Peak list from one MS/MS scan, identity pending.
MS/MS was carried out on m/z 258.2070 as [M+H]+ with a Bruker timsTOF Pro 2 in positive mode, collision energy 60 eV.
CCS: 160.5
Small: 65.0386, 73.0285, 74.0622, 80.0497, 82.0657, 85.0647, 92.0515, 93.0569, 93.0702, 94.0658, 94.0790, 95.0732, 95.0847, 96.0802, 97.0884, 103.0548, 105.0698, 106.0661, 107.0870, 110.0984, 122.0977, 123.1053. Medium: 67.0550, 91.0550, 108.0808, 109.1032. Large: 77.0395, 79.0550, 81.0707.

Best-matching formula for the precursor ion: C14H28NO3+. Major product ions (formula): 109.1032 C8H13+, 108.0808 C7H10N+, 81.0707 C6H9+, 79.0550 C6H7+, 67.0550 C5H7+. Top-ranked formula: C14H27NO3. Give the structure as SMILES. CCOC1CC(N(C)CCC(=O)O)C1(CC)CC.
